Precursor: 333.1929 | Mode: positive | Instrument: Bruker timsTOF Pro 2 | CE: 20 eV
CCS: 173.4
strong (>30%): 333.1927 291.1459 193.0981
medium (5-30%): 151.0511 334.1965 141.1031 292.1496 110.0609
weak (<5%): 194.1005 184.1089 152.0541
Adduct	[M+H]+
Neutral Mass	332.1848
Precursor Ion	C17H25N4O3+
Fragments	291.1459 C14H19N4O3+; 193.0981 C10H13N2O2+; 151.0511 C7H7N2O2+; 141.1031 C7H13N2O+; 110.0609 C6H8NO+
Neutral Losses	C3H6 (propene) to 291.1459
Formula	C17H24N4O3
Rdbe	8
Groups	urea, pyridine
Smiles	CCCOc1ccc(CNC(=O)N(C)Cc2c(C)noc2C)cn1
Name	3-[(3,5-dimethyl-1,2-oxazol-4-yl)methyl]-3-methyl-1-[(6-propoxypyridin-3-yl)methyl]urea
